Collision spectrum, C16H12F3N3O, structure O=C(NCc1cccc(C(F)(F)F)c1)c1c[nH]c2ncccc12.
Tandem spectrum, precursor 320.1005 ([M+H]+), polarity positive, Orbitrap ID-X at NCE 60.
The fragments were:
92.049,3 | 109.045,3 | 118.052,6 | 119.060,100 | 145.040,15 | 147.055,23 | 159.042,40 | 237.083,3
